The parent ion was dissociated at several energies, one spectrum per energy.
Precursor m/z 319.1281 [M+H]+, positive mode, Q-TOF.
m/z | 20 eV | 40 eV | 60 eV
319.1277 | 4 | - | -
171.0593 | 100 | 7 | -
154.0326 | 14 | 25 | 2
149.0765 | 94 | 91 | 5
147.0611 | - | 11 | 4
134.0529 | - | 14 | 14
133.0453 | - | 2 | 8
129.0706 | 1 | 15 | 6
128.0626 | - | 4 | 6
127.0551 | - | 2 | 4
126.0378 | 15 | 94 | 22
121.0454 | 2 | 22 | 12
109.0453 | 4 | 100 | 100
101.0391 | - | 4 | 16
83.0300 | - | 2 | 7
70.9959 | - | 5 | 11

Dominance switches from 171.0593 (C7H11N2OS+) to 109.0453 (C7H6F+) across the collision energy range.
Q: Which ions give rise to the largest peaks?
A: 171.0593 C7H11N2OS+, 154.0326 C7H8NOS+, 149.0765 C10H10F+, 147.0611 C10H8F+, 134.0529 C9H7F+, 121.0454 C8H6F+, 109.0453 C7H6F+, 101.0391 C8H5+
Q: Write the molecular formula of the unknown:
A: C17H19FN2OS
Q: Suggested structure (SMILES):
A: CCc1nc(CC(=O)NC2(c3ccccc3F)CCC2)cs1
Q: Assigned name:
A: 2-(2-ethyl-1,3-thiazol-4-yl)-N-[1-(2-fluorophenyl)cyclobutyl]acetamide
